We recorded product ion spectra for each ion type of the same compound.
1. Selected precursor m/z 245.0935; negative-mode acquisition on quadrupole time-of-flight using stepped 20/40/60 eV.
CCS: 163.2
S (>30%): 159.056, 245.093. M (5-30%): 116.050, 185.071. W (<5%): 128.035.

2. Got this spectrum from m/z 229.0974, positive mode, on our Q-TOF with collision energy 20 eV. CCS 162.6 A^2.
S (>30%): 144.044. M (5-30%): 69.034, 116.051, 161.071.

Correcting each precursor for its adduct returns 246.1008 from 245.0935 as [M-H]-, 246.1007 from 229.0974 as [M+H-H2O]+.
{"formula": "C13H14N2O3", "fragments": "from the [M-H]- precursor, 185.071 C11H9N2O-, 159.056 C9H7N2O-, 116.050 C8H6N-", "smiles": "CC(CC(=O)O)NC(=O)c1ccc(CC#N)cc1"}
